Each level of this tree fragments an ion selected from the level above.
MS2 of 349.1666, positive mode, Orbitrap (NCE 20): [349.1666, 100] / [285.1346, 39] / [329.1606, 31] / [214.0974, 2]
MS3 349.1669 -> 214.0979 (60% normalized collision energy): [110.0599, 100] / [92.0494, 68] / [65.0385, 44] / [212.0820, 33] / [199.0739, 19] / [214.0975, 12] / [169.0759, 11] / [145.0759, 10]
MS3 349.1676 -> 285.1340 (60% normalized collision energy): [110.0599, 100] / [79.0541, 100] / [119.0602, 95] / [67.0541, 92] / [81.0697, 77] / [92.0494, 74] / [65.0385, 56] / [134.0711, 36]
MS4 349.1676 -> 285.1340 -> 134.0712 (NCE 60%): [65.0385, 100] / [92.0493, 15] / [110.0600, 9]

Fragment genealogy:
C17H22FN4O3+ -(C5H10FNO2)-> C12H12N3O+
C17H22FN4O3+ -(C2H5FO)-> C15H17N4O2+ -(C8H9NO2)-> C7H8N3+
ADDUCT: [M+H]+
FORMULA: C17H21FN4O3
SMILES: Cc1cccc(-c2noc(CC3CCN(C(=O)OCCF)CC3)n2)n1
